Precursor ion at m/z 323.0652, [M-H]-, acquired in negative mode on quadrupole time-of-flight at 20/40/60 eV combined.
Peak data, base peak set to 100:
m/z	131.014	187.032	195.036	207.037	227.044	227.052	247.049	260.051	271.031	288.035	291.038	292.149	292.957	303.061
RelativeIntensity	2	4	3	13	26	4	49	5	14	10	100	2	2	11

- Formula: C15H11F3N2O3
- Please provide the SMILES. O=C(NC(C(=O)OC)c1ccc(F)cc1F)c1cncc(F)c1
